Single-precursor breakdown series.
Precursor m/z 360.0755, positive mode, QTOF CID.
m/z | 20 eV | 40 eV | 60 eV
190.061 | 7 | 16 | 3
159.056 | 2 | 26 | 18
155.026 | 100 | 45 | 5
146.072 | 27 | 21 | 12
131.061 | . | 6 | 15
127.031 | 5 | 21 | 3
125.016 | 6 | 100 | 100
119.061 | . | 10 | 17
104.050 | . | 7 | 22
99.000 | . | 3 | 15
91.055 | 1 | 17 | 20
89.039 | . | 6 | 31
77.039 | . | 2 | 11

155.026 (C8H8ClO+) rules the low-energy spectrum, and 125.016 (C7H6Cl+) rules the high-energy one.
1. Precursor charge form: [M+H]+
2. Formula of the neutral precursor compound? C17H14ClN3O4
3. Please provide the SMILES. Cc1c(Cl)cccc1OCC(=O)Nc1cccc(-c2noc(=O)[nH]2)c1
